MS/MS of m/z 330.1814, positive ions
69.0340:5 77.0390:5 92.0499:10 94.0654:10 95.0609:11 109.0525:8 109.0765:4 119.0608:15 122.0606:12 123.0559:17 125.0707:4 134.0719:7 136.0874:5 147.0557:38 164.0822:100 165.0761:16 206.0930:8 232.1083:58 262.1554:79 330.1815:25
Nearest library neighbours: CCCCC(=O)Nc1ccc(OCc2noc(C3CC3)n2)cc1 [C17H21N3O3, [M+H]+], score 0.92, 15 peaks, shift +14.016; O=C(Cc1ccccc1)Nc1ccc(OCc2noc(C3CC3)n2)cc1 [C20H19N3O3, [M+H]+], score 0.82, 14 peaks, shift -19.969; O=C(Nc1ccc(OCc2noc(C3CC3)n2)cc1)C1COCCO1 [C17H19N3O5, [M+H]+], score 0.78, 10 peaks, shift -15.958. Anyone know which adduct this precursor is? [M+H]+. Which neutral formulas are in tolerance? C18H23N3O3 (+0.6 ppm), C16H25F2N3S (+1.2 ppm), C13H24ClN7O (+3.2 ppm); 35 CHNOPSFCl formulas within 10 ppm. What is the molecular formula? C18H23N3O3. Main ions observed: 262.1554 C14H20N3O2+, 232.1083 C12H14N3O2+, 164.0822 C8H10N3O+, 147.0557 C8H7N2O+, 123.0559 C6H7N2O+, 122.0606 C7H8NO+, 95.0609 C5H7N2+, 94.0654 C6H8N+. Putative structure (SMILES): CC(C)(C)CC(=O)Nc1ccc(OCc2noc(C3CC3)n2)cc1. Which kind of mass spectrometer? Bruker timsTOF Pro 2. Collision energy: stepped 20/40/60 eV. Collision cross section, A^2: 190.6.
